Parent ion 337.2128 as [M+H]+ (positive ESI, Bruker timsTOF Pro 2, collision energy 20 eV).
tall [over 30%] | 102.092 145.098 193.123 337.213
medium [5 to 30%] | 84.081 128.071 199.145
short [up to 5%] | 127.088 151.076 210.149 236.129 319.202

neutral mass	336.2049
precursor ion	C18H29N2O4+
fragments	210.149 C12H20NO2+; 199.145 C10H19N2O2+; 193.123 C12H17O2+; 145.098 C6H13N2O2+; 128.071 C6H10NO2+; 102.092 C5H12NO+; 84.081 C5H10N+
diagnostic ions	84.081 = tetrahydropyridinium (piperidine type)
formula	C18H28N2O4
rdbe	6
groups	alcohol; methoxy; urea; benzene ring; piperidine
smiles	COc1ccc(C(C)(C)CNC(=O)N2CCCC(O)C2)cc1OC
